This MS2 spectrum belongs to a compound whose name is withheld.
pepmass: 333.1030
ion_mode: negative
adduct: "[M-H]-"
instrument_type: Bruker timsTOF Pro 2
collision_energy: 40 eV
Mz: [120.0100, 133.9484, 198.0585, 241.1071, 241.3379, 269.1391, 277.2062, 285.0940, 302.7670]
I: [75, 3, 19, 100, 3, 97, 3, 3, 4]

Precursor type [M-H]-; M(neutral) = 333.1030 + 1.0073 = 334.1103 Da.
At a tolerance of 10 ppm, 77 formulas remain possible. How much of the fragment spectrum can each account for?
C15H18N4O3S +0.9 ppm, 96%
C12H19FN4O4S -2.5 ppm, 96%
C11H22F3N2O2PS +3.3 ppm, 97%
C9H19N8O2PS +4.0 ppm, 97%
Equal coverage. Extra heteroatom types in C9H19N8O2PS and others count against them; C15H18N4O3S stands (+0.9 ppm, RDBE 9).
So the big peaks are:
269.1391 C15H17N4O-, loss of sulfur dioxide (O2S)
241.1071 C13H13N4O-, loss of C2H4O2S
Rough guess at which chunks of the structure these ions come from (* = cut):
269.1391 *CCCN(*)CC(=O)Nc1cn(-c2ccccc2)nc1C
241.1071 *CN(*)CC(=O)Nc1cn(-c2ccccc2)nc1C
Identity: 2-(1,1-dioxo-1lambda6,2-thiazolidin-2-yl)-N-(3-methyl-1-phenyl-1H-pyrazol-4-yl)acetamide, C15H18N4O3S, structure Cc1nn(-c2ccccc2)cc1NC(=O)CN1CCCS1(=O)=O.
